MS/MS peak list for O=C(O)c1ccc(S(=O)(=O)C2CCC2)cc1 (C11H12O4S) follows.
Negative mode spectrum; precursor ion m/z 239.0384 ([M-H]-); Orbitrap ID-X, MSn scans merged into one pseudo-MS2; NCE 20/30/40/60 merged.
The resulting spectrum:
* (63.9622 100) = O2S-
* (195.0481 56) = C10H11O2S-
* (141.0013 54) = C6H5O2S-
* (119.0169 34) = C4H7O2S-
* (239.0380 11) = C11H11O4S-
* (139.9933 7) = C6H4O2S-
* (93.0344 3) = C6H5O-
